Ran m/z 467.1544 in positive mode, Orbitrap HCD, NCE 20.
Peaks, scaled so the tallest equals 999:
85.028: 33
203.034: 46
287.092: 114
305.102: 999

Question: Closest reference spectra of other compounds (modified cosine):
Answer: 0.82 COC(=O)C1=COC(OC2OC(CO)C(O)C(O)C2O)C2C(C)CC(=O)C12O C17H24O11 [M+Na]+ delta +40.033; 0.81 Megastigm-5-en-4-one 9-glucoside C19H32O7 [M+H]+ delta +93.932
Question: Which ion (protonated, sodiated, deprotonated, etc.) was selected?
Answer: [M+H]+
Question: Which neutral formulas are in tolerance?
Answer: C22H26O11 (-0.8 ppm), C19H18N10O5 (+2.1 ppm), C19H32ClF4O2PS (-3.0 ppm), C19H27ClN8S2 (-3.7 ppm); 165 CHNOPSFCl formulas within 5 ppm
Question: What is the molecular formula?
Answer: C22H26O11
Question: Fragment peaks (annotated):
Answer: 305.102 C16H17O6+; 287.092 C16H15O5+; 203.034 C11H7O4+
Question: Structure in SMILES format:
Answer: CC(C)(OC1OC(CO)C(O)C(O)C1O)C(O)COc1c2ccoc2cc2oc(=O)ccc12
Question: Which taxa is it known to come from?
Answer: Prangos pabularia
